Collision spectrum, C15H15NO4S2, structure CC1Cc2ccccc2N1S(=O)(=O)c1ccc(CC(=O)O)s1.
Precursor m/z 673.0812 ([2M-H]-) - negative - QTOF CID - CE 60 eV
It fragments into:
292.0471 4 C14H14NO2S2-
228.0850 5
196.0433 44 C9H10NO2S-
159.9657 24 C5H4O2S2-
132.0820 100 C9H10N-
116.0520 3 C8H6N-
96.0038 13 C5H4S-
CCS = 237.1
